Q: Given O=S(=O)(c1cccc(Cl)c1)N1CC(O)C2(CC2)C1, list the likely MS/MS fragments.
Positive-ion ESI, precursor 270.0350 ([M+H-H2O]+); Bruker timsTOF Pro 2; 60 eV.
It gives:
      m/z    Height
  73.0069         2
  74.0150        36
  75.0228        99
  78.0338         5
  84.9836        10
  93.0575         3
  94.0653        13
 111.0000       100
